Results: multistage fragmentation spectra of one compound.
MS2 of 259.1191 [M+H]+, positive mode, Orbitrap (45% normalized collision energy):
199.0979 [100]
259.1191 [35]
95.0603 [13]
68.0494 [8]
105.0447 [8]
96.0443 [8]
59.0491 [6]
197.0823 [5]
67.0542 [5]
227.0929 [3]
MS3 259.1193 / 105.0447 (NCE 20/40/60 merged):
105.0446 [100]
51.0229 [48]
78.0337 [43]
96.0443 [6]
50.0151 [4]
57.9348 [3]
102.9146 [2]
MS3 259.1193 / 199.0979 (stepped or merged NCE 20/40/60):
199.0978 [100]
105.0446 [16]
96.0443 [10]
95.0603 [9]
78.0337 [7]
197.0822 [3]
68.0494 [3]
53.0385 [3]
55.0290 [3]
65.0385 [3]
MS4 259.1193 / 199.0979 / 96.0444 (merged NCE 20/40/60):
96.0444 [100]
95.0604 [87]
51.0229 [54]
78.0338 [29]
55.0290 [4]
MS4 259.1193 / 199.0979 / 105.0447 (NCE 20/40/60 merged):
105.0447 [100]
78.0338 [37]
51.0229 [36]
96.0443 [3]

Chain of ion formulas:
C13H15N4O2+, minus C7H10N2O2 gives C6H5N2+
C13H15N4O2+, minus C2H4O2 gives C11H11N4+, minus C5H6N2 gives C6H5N2+
- Formula: C13H14N4O2
- Annotated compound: methyl 3-(pyridin-3-yl)-5H,6H,7H,8H-[1,2,4]triazolo[4,3-a]pyridine-7-carboxylate
- Assigned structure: COC(=O)C1CCn2c(nnc2-c2cccnc2)C1
